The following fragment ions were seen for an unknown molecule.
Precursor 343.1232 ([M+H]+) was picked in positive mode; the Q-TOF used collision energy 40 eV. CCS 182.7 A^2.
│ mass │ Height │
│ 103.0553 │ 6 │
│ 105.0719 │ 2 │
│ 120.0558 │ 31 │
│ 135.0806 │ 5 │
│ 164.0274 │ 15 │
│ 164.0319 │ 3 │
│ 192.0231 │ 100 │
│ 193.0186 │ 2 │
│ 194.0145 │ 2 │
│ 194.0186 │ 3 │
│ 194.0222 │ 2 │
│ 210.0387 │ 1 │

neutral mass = 342.1150
precursor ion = C17H19N4O2S+
fragments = 192.0231 C8H6N3OS+, 164.0274 C7H6N3S+, 135.0806 C9H11O+, 103.0553 C8H7+
formula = C17H18N4O2S
smiles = COC(CNC(=O)c1csc(-c2cnn(C)c2)n1)c1ccccc1
